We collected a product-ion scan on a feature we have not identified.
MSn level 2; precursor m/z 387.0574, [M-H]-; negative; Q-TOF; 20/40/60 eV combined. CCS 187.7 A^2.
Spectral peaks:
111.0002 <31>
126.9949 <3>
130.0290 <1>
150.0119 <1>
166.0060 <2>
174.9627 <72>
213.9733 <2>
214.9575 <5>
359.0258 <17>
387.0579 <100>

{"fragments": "359.0258 C17H12ClN2O3S-; 174.9627 C6H4ClO2S-; 111.0002 C6H4Cl-", "formula": "C19H17ClN2O3S", "smiles": "O=S(=O)(Cc1nc(C2(c3ccccc3)CCC2)no1)c1ccc(Cl)cc1"}
